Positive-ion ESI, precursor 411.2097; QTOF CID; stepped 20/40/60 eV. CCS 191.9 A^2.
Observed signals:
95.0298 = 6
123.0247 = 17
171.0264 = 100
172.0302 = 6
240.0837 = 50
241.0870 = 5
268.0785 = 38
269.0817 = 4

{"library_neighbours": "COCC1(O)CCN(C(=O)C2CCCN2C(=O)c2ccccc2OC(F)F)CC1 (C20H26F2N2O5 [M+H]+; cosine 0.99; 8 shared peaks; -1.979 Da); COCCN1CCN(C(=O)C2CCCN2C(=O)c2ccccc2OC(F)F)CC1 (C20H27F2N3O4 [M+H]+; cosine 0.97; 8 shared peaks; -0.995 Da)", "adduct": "[M+H]+", "candidate_formulas": "C19H31ClN6S (+1.2 ppm), C21H28F2N2O4 (+1.7 ppm), C26H31ClO2 (+2.8 ppm), C20H36Cl2O4 (+8.2 ppm); 94 CHNOPSFCl formulas within 10 ppm", "formula": "C21H28F2N2O4", "groups": "amide, alcohol, benzene ring, piperidine, pyrrolidine", "smiles": "O=C(C1CCCN1C(=O)c1ccccc1OC(F)F)N1CCC(CCCO)CC1"}
